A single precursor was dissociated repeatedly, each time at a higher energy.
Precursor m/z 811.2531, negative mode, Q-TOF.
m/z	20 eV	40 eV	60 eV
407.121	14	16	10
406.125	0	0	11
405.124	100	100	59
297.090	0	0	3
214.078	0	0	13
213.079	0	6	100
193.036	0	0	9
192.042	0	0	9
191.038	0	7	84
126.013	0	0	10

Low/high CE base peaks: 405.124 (C21H18ClN6O-) / 213.079 (C11H9N4O-).
Selected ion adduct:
[2M-H]-
Which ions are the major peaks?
405.124 C21H18ClN6O-; 213.079 C11H9N4O-; 191.038 C10H8ClN2-
Which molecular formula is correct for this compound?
C21H19ClN6O
Please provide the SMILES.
Cc1nc(-c2ccc(C)c(NC(=O)c3cnn(-c4cccc(Cl)c4)c3C)c2)n[nH]1
